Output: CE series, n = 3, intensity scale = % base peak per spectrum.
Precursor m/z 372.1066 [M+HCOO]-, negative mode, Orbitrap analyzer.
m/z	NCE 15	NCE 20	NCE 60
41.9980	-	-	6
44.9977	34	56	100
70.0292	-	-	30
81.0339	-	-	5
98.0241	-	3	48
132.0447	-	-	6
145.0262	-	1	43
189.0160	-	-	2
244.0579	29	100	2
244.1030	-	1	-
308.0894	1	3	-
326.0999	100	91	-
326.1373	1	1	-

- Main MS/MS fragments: 326.0999 C16H15F3NO3-, 244.0579 C14H8F2NO-, 98.0241 C4H4NO2-, 70.0292 C3H4NO-
- What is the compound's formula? C16H16F3NO3
- Structure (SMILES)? CC(O)(CNC(=O)c1ccccc1C(F)(F)F)Cc1ccco1
